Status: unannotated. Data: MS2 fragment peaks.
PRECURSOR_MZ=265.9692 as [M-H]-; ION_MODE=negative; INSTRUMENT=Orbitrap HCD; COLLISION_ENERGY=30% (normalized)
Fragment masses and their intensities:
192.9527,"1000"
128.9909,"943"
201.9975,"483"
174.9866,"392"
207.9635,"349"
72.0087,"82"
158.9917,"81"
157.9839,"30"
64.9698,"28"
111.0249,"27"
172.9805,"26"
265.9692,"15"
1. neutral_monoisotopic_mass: 266.9768
2. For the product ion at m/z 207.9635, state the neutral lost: C2H2O2
3. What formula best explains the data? C8H7ClFNO4S
4. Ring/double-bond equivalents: 5
5. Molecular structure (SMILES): O=C(O)CNS(=O)(=O)c1ccc(F)cc1Cl
